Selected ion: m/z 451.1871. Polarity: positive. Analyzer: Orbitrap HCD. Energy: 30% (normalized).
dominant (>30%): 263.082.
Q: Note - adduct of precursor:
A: [M+H]+
Q: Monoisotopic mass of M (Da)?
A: 450.1804
Q: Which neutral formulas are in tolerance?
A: C26H22N6O2 (-1.3 ppm), C18H36Cl2O8 (+2.4 ppm), C15H24F6N6O3 (-3.5 ppm), C24H21F3N6 (+4.1 ppm), C26H27FN2O2S (+4.7 ppm); 117 CHNOPSFCl formulas within 5 ppm
Q: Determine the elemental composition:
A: C26H22N6O2
Q: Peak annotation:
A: 263.082 C16H11N2O2+
Q: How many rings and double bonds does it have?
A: 19
Q: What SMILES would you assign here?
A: N#Cc1cccnc1N1CCN(C(=O)c2cccc(Cc3n[nH]c(=O)c4ccccc34)c2)CC1
